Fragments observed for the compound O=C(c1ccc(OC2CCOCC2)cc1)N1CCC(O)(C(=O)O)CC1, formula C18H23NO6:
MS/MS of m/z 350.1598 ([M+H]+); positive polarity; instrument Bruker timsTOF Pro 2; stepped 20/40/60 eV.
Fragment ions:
93.0339 12
121.0291 100
146.0818 4
205.0869 53
350.1605 72
CCS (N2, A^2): 192.0
